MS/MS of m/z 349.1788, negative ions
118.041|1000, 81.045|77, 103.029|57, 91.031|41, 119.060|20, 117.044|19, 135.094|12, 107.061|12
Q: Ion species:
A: [M-H]-
Q: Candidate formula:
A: C19H22N6O
Q: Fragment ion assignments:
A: 118.041 C6H4N3-; 103.029 C6H3N2-; 81.045 C4H5N2-
Q: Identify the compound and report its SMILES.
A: Cn1ccnc1C1C(CNc2cccnc2C#N)CCC(=O)N1C1CC1
Q: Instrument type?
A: Bruker timsTOF Pro 2
Q: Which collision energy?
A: 60 eV
Q: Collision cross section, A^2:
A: 182.5
